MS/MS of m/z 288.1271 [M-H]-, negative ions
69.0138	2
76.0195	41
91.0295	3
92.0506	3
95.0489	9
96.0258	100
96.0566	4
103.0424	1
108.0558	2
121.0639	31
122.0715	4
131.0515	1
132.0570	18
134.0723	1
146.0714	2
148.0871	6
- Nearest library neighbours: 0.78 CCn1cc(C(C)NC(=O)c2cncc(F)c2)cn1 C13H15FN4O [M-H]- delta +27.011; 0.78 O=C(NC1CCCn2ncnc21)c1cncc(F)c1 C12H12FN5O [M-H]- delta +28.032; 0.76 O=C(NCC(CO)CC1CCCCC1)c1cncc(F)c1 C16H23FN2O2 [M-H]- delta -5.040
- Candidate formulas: C14H16FN5O (+1.7 ppm), C8H18F3N5O3 (-6.2 ppm), C11H22F3NO2S (+7.1 ppm); 22 CHNOPSFCl formulas within 10 ppm
- Molecular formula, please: C14H16FN5O
- Proposed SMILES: Cc1nc(C2CCCCN2C(=O)c2cncc(F)c2)n[nH]1
- Which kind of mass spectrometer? Bruker timsTOF Pro 2
- Which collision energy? 60 eV
- Collision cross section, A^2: 166.9
